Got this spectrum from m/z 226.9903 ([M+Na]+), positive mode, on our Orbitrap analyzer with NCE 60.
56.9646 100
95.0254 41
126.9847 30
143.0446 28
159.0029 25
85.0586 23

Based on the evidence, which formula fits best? C7H9O3PS. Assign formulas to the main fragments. 159.0029 C6H8OPS+, 126.9847 C5H3O2S+. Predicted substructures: carboxylic acid; thiophene. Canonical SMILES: CP(C)(=O)c1ccc(C(=O)O)s1.
